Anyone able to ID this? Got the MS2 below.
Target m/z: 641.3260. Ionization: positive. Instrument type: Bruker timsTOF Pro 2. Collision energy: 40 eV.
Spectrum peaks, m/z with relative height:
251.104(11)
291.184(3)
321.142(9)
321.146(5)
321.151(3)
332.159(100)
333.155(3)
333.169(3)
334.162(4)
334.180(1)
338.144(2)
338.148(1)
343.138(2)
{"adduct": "[2M+Na]+", "neutral_mass": "309.1689", "precursor_ion": "C30H46N6NaO8+", "fragments": "332.159 C15H23N3NaO4+", "formula": "C15H23N3O4", "rdbe": "6", "groups": "amide, methoxy, morpholine", "smiles": "Cn1cc(C(N)=O)cc1C(=O)N1CC(COC)OC(C)(C)C1", "name": "5-[6-(methoxymethyl)-2,2-dimethylmorpholine-4-carbonyl]-1-methyl-1H-pyrrole-3-carboxamide"}
